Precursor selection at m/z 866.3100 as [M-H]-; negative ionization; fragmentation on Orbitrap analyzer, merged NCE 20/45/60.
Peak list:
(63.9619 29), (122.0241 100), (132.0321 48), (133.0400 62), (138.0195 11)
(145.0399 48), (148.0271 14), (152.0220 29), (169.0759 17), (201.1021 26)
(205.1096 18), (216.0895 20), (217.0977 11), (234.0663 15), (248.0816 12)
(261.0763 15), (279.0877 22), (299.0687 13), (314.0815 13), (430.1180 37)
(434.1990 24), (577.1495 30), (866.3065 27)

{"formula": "C45H50ClN7O7S", "class": "Organoheterocyclic compounds > Diazinanes > Piperazines", "smiles": "CC1(C)CCC(CN2CCN(c3ccc(C(=O)NS(=O)(=O)c4ccc(NCC5CCOCC5)c([N+](=O)[O-])c4)c(Oc4cnc5[nH]ccc5c4)c3)CC2)=C(c2ccc(Cl)cc2)C1", "name": "Venetoclax"}
